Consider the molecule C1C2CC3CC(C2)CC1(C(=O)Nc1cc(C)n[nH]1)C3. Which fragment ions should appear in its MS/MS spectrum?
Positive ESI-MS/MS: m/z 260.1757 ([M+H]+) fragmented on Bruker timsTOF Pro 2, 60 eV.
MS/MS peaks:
67.0545[8] 77.0389[45] 79.0545[60] 81.0702[21] 91.0547[32] 93.0703[74] 105.0695[5] 107.0861[47] 135.1173[100]
